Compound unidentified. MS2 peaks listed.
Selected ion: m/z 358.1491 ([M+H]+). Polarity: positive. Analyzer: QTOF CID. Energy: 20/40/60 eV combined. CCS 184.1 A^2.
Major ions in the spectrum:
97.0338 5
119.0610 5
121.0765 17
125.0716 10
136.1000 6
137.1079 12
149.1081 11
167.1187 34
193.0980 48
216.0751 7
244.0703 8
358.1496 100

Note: [M+H]+ assumed; M = 358.1491 - 1.0073 = 357.1418 Da.
Accurate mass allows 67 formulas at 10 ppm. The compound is C15H18F3N5O2 (+1.6 ppm, 8 rings plus double bonds).
Fragment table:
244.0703 C10H9F3N3O+, loss of C5H10N2O
216.0751 C9H9F3N3+, loss of C6H10N2O2
193.0980 C10H13N2O2+, loss of C5H6F3N3
137.1079 C8H13N2+, loss of C7H6F3N3O2
121.0765 C7H9N2+, loss of C8H10F3N3O2
Answer: C15H18F3N5O2, CCn1ccnc1C1OCCC1C(=O)Nc1cnn(CC(F)(F)F)c1
